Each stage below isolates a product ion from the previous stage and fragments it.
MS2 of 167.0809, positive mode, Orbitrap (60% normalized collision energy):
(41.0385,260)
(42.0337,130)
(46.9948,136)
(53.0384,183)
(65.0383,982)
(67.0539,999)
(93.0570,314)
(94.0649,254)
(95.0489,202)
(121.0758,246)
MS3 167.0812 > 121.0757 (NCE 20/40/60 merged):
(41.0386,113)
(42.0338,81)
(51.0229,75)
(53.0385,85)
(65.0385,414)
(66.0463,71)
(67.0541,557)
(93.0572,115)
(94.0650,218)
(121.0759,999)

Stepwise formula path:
C8H11N2O2+ -(CH2O2)-> C7H9N2+
ADDUCT: [M+H]+
FORMULA: C8H10N2O2
SMILES: c1nn(CC(=O)O)cc1C1CC1
